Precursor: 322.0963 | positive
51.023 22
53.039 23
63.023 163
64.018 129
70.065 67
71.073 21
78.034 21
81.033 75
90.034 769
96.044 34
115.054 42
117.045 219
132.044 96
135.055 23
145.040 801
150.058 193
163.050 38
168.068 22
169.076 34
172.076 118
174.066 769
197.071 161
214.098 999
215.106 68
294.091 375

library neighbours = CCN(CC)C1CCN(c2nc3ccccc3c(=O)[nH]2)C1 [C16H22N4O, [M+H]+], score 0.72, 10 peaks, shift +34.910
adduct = [M+H]+
candidate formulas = C11H17FN3O5P (+0.1 ppm), C13H15N5O3S (-1.7 ppm), C10H13F2N5O5 (+1.7 ppm), C8H18F2N3O6P (-3.4 ppm), C7H21Cl2N7OS (-4.7 ppm); 30 CHNOPSFCl formulas within 5 ppm
formula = C13H15N5O3S
fragments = 150.058 C5H12NO2S+; 90.034 C6H4N+; 64.018 C4H2N+
smiles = CS(=O)(=O)C1CCN(C(=O)c2ccccc2-n2cnnn2)C1
instrument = Orbitrap ID-X, MSn scans merged into one pseudo-MS2
collision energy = stepped or merged NCE 15/20/40/60
